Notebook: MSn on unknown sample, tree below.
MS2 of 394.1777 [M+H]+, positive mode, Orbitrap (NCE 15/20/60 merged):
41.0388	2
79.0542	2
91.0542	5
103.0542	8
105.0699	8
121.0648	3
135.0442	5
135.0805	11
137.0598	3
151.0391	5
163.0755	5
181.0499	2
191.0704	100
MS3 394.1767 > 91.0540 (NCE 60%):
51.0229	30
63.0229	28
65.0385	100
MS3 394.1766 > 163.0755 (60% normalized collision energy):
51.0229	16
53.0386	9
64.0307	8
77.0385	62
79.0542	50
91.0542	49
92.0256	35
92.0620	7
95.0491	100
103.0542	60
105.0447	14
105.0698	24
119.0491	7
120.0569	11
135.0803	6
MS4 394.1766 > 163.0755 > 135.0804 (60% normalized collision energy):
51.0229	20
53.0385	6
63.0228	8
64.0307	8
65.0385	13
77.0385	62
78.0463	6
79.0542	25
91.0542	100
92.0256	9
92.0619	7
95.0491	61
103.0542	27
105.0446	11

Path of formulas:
C22H24N3O4+ -(C15H17N3O4)-> C7H7+
C22H24N3O4+ -(C12H13N3O2)-> C10H11O2+ -(CO)-> C9H11O+
1. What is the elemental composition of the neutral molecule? C22H23N3O4
2. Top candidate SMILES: C=CCOc1cc(OC)ccc1C(=O)NC(C)c1nc(Cc2ccccc2)no1
